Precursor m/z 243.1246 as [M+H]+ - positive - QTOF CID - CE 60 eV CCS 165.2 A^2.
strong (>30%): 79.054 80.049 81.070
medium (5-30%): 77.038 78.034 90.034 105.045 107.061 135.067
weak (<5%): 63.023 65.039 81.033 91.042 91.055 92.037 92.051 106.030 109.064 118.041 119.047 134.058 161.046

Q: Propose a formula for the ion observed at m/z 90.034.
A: C6H4N+
Q: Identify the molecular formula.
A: C13H14N4O
Q: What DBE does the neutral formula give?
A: 9
Q: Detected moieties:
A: amide; benzene ring
Q: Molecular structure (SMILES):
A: O=C(Nc1ccc2[nH]nnc2c1)C1C2CCCC21
